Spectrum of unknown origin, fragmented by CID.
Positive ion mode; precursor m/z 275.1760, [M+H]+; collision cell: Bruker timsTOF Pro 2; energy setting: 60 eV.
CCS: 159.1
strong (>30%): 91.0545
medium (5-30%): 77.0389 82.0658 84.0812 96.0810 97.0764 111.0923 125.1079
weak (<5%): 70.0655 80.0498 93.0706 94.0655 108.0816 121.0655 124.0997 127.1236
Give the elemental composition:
C16H22N2O2
Write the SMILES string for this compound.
Cc1cccc(OCC(=O)N2CCN3CCCC3C2)c1
